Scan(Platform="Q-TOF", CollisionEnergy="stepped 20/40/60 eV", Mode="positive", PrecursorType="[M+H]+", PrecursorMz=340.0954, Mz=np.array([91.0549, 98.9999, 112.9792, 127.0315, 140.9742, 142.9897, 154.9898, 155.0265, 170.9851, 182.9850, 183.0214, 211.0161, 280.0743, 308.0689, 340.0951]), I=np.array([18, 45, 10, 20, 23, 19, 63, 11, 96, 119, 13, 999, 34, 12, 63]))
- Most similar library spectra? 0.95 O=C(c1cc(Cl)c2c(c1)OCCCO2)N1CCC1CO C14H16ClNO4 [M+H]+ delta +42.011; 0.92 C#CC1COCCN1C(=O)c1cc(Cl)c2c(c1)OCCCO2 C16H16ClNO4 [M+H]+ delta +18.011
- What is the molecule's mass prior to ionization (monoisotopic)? 339.0874
- Composition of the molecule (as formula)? C16H18ClNO5
- Formula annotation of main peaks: 211.0161 C10H8ClO3+, 182.9850 C8H4ClO3+, 170.9851 C7H4ClO3+, 154.9898 C7H4ClO2+, 98.9999 C5H4Cl+
- List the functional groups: ester, amide, methoxy, benzene ring, pyrrolidine, aryl chloride
- Enter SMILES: COC(=O)C1CCCN1C(=O)c1cc(Cl)c2c(c1)OCCCO2
